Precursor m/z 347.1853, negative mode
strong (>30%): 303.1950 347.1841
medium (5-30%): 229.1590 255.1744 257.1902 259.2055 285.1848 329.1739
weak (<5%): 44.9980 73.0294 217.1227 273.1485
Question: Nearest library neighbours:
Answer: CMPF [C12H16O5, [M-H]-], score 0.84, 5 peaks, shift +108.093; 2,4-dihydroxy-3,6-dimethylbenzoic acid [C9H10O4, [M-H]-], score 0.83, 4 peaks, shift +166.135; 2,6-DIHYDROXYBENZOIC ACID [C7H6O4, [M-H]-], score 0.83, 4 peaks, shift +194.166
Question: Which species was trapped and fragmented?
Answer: [M-H]-
Question: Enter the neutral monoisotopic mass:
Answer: 348.1937
Question: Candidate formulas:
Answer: C15H29ClN4O3 (-0.7 ppm), C11H27F3N6OS (+1.9 ppm), C20H28O5 (-3.2 ppm), C16H24N6O3 (+4.6 ppm); 15 CHNOPSFCl formulas within 5 ppm
Question: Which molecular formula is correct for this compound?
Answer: C20H28O5
Question: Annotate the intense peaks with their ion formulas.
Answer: 329.1739 C20H25O4-; 303.1950 C19H27O3-; 285.1848 C19H25O2-; 273.1485 C17H21O3-; 259.2055 C18H27O-; 257.1902 C18H25O-; 255.1744 C18H23O-; 229.1590 C16H21O-
Question: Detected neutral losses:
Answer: H2O (water) to 329.1739, CO2 (carbon dioxide) to 303.1950
Question: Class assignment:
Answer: Lipids and lipid-like molecules > Prenol lipids > Diterpenoids
Question: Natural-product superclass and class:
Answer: Terpenoids > Diterpenoids
Question: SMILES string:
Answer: OC1CCC2(C)C3CCC4CC3(CC4=C)C(C(=O)O)C2C1(C)C(=O)O
Question: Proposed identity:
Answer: Gibberellin A14
Question: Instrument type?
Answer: Orbitrap ID-X
Question: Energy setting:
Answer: NCE 45
